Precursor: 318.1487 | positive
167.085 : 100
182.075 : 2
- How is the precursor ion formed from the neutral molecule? [M+H]+
- Composition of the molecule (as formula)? C21H19NO2
- Proposed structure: O=C(O)c1ccc(CNCc2ccc(-c3ccccc3)cc2)cc1
- Instrument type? Orbitrap ID-X
- Collision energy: NCE 20
